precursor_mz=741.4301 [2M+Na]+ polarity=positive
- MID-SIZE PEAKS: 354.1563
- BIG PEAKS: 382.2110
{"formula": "C20H29N3O3", "fragments": "382.2110 C20H29N3NaO3+", "instrument": "Bruker timsTOF Pro 2", "collision_energy": "20/40/60 eV combined", "ccs": "258.5"}
